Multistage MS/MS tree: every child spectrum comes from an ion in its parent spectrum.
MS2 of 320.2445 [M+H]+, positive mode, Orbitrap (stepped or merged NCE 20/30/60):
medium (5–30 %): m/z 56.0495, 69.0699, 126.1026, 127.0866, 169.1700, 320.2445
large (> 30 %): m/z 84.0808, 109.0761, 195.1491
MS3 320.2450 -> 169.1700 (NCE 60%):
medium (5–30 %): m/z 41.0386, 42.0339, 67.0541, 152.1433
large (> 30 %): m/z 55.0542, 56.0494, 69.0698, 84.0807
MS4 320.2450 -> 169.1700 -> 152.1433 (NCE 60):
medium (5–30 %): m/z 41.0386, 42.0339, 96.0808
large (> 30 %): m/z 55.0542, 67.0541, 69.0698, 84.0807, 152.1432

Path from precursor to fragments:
C17H30N5O+ -(C7H9N3O)-> C10H21N2+ -(H3N)-> C10H18N+
{"formula": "C17H29N5O", "smiles": "CCc1cc(CNC(=O)NC2CCN(C3CCCC3)CC2)[nH]n1"}
